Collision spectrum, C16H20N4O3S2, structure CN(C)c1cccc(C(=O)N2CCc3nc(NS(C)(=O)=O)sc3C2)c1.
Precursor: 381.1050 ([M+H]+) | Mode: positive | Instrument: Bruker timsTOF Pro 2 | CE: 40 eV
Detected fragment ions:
#mass/charge	abundance	label
120.082	0.45	C8H10N+
121.089	1.00	C8H11N+
139.033	0.17	C6H7N2S+
148.076	0.22	C9H10NO+
149.084	0.24
154.044	0.07	C6H8N3S+
165.103	0.06	C9H13N2O+
217.011	0.05
Ion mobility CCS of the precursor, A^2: 177.9
